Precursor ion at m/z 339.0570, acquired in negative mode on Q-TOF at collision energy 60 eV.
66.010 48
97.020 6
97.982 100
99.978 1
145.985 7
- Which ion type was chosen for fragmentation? [M-H]-
- Monoisotopic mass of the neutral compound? 340.0639
- Which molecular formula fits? C11H15F3N4OS2
- Rings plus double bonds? 5
- Substructures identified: urea, thioether, trifluoromethyl
- In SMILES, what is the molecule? CSc1nsc(NC(=O)N(CCC(F)(F)F)C2CCC2)n1
